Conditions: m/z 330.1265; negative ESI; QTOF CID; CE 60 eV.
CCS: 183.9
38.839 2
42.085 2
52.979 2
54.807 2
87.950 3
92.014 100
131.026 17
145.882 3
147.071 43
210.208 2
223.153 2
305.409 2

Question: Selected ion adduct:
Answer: [M-H]-
Question: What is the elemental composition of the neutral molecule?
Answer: C14H19F2N3O4
Question: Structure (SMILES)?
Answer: O=C(Nc1cccc(OCC(F)F)n1)N1CC(CO)CC1CO
